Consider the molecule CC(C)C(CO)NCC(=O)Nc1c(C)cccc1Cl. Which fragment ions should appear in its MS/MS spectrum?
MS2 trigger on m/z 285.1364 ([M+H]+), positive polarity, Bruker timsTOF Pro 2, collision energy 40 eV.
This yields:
intense [over 30%]:
116.1074 [C6H14NO+],142.0422 [C7H9ClN+]
moderate [5 to 30%]:
69.0702 [C5H9+],74.0603 [C3H8NO+],106.0653 [C7H8N+],107.0728 [C7H9N+]
faint [up to 5%]:
79.0544 [C6H7+]
CCS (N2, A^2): 165.9
